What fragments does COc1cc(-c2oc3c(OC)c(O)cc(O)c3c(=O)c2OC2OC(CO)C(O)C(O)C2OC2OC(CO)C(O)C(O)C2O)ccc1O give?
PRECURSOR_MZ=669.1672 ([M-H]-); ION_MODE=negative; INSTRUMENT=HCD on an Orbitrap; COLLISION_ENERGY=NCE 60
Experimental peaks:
**5-30%** 165.9899 258.0161 [C13H6O6-] 287.0190 [C14H7O7-] 314.0059 330.0371 [C16H10O8-]
**30-100%** 286.0110 [C14H6O7-] 301.0345 [C15H9O7-] 329.0294 [C16H9O8-]
